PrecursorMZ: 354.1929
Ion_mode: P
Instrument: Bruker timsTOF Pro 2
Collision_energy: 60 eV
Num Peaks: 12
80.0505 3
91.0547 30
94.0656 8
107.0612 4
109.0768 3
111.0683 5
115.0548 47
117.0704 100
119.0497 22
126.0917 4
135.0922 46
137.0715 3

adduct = [M+H]+
candidate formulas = C19H23N5O2 (+1.3 ppm), C18H27NO6 (+5.1 ppm), C16H29F2NO3S (+5.7 ppm), C16H27N5O2S (-8.3 ppm), C14H21F2N9 (-9.0 ppm); 34 CHNOPSFCl formulas within 10 ppm
formula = C19H23N5O2
fragments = 137.0715 C7H9N2O+, 135.0922 C8H11N2+, 107.0612 C6H7N2+, 94.0656 C6H8N+, 91.0547 C7H7+
smiles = C1(c2cn(C)nn2)CN(Cc2ncc(-c3ccc(C)cc3)o2)CC1OC
